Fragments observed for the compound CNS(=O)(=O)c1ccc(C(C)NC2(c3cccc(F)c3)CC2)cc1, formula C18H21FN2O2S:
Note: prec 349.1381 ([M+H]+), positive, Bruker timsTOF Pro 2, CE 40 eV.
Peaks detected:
m/e       Height
103.0550  2
115.0549  3
118.0662  2
119.0739  13
121.0659  7
134.0975  100
135.0616  14
152.0880  4
198.0586  3
CCS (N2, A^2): 185.9
